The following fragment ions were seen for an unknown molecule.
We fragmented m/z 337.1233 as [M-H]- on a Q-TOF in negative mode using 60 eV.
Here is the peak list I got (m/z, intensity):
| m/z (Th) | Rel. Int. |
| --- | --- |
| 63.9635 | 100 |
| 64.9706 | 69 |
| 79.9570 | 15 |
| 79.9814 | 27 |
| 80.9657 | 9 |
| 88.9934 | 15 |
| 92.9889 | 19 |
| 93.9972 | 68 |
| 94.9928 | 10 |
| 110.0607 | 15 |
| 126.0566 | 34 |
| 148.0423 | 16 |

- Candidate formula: C16H22N2O4S
- Report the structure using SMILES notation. CC1CN(S(=O)(=O)N2CCC(C(=O)O)CC2)C1c1ccccc1
- Proposed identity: 1-[(3-methyl-2-phenylazetidin-1-yl)sulfonyl]piperidine-4-carboxylic acid
